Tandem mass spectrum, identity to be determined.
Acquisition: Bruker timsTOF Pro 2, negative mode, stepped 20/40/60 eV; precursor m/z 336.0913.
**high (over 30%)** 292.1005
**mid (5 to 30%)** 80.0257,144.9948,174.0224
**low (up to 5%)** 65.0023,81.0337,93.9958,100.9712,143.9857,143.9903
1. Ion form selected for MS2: [M-H]-
2. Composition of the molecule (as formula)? C16H19NO5S
3. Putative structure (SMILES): Cc1ccccc1C(C)N(C)S(=O)(=O)c1cc(C(=O)O)oc1C
4. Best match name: 5-methyl-4-{methyl[(1R)-1-(2-methylphenyl)ethyl]sulfamoyl}furan-2-carboxylic acid
